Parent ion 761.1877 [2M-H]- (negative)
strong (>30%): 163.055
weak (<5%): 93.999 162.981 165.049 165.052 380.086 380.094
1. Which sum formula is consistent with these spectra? C14H18F3N3O4S
2. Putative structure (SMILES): CNS(=O)(=O)C1CCN(C(=O)NCc2ccc(OC(F)(F)F)cc2)C1
3. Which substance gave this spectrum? 3-(methylsulfamoyl)-N-{[4-(trifluoromethoxy)phenyl]methyl}pyrrolidine-1-carboxamide
4. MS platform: Bruker timsTOF Pro 2
5. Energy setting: 40 eV
6. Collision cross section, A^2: 248.7
